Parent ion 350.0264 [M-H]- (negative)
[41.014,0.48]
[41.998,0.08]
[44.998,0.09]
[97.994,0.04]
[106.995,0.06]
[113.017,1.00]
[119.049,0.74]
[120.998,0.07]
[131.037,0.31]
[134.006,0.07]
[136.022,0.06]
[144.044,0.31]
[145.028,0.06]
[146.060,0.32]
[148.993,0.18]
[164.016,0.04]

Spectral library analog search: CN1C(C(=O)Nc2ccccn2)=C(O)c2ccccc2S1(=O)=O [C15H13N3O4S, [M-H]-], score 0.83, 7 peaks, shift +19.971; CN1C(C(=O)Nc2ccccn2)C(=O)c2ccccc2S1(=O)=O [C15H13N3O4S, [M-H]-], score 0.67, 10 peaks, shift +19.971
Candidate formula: C14H13N3O4S2
Composition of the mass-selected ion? C14H12N3O4S2-
Assigned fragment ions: 148.993 C7H3NOS-; 146.060 C9H8NO-; 131.037 C8H5NO-; 120.998 C6H3NS-; 119.049 C8H7O-; 113.017 C4H5N2S-; 97.994 C3H2N2S-; 41.998 CNO-
What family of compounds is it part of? Organoheterocyclic compounds > Benzothiazines
What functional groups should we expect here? amide, sulfonamide, benzene ring, thiazole
SMILES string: Cc1cnc(NC(=O)C2=C(O)c3ccccc3S(=O)(=O)N2C)s1
Name: meloxicam
Instrument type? Orbitrap ID-X
CE: NCE 60
